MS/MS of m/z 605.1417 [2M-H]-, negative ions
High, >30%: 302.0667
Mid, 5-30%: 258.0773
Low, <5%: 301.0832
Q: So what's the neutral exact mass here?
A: 303.0743
Q: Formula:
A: C15H13NO6
Q: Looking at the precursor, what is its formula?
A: C30H25N2O12-
Q: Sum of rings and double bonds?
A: 10
Q: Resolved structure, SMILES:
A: O=C(NCc1ccc(C(=O)O)o1)c1ccc2c(c1)OCCO2
Q: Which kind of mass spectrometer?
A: Bruker timsTOF Pro 2
Q: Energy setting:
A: 20 eV
Q: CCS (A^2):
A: 248.0
